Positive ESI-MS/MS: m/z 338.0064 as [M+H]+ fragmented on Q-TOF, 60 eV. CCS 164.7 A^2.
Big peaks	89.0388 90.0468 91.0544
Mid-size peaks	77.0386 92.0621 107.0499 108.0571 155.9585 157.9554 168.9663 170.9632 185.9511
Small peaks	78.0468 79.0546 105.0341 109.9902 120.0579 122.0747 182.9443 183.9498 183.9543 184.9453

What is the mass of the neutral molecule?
336.9983
Molecular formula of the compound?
C11H16BrNO4S
Assign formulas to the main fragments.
91.0544 C7H7+; 90.0468 C7H6+; 89.0388 C7H5+
Which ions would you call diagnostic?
77.0386 = phenyl
What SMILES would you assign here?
COc1cc(C)c(Br)cc1S(=O)(=O)NCCCO
